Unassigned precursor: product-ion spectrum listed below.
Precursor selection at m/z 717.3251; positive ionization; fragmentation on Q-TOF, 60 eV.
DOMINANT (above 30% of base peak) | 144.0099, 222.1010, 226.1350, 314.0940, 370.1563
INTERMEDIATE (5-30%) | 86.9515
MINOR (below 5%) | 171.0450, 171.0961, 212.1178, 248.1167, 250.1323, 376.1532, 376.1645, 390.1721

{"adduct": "[2M+Na]+", "neutral_mass": "347.1667", "fragments": "370.1563 C18H25N3NaO2S+, 222.1010 C12H13N3Na+, 144.0099 C3H7NNaO2S+", "formula": "C18H25N3O2S", "rdbe": "8", "groups": "sulfone; tertiary amine; pyridine", "smiles": "CC(C)(C)S(=O)(=O)CCN1CC=C(c2c[nH]c3ncccc23)CC1", "name": "1-[2-(2-methylpropane-2-sulfonyl)ethyl]-4-{1H-pyrrolo[2,3-b]pyridin-3-yl}-1,2,3,6-tetrahydropyridine"}
